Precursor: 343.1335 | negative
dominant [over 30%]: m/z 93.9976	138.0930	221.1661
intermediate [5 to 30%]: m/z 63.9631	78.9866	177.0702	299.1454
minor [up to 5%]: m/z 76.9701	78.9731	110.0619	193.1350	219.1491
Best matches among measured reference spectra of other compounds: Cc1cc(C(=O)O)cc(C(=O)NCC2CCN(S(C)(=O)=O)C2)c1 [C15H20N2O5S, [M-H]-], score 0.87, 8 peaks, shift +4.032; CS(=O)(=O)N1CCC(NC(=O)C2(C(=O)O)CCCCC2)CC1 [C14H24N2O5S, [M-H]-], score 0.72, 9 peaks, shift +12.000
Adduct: [M-H]-
Neutral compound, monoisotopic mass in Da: 344.1406
Q: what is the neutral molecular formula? C15H24N2O5S
Annotation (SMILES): C1CC2(C1)CC(C(=O)O)(C(=O)NCC1CCN(S(C)(=O)=O)C1)C2
MS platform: Bruker timsTOF Pro 2
Collision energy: 40 eV
Collision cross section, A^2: 178.9
